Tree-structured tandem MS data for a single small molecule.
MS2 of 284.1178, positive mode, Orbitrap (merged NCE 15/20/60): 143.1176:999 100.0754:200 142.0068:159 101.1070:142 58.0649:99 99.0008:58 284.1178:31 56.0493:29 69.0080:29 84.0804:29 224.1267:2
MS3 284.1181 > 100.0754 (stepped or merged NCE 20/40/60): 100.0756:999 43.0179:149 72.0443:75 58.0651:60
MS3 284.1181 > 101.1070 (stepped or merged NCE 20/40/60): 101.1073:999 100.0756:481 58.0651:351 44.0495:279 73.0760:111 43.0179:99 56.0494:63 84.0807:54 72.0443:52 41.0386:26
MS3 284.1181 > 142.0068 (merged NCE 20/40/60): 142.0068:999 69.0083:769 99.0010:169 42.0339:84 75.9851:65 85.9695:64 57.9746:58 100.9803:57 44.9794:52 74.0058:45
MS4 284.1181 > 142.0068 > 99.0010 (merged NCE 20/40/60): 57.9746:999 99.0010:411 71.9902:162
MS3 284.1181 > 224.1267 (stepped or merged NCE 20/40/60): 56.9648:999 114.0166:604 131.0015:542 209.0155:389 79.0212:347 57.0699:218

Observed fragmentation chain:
C11H18N5O2S+ -(C6H8N4OS)-> C5H10NO+
C11H18N5O2S+ -(C6H5N3O2S)-> C5H13N2+
C11H18N5O2S+ -(C7H14N2O)-> C4H4N3OS+ -(CHNO)-> C3H3N2S+
Question: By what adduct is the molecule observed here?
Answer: [M+H]+
Question: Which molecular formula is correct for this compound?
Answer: C11H17N5O2S
Question: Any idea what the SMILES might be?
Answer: C1CN(C(C)=O)CCN(C(=O)Nc2nnc(C)s2)C1
